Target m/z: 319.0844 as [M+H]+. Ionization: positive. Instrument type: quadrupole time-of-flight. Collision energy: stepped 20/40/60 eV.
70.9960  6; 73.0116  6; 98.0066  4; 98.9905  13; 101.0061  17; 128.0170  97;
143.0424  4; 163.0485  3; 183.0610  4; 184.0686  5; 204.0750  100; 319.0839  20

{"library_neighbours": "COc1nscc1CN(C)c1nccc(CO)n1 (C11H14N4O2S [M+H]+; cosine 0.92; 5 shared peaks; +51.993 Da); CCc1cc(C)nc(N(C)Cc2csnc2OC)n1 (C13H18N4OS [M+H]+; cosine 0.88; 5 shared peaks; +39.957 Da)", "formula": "C12H13F3N4OS", "precursor_ion": "C12H14F3N4OS+", "smiles": "COc1nscc1CN(C)c1nc(C)cc(C(F)(F)F)n1", "name": "N-[(3-methoxy-1,2-thiazol-4-yl)methyl]-N,4-dimethyl-6-(trifluoromethyl)pyrimidin-2-amine"}
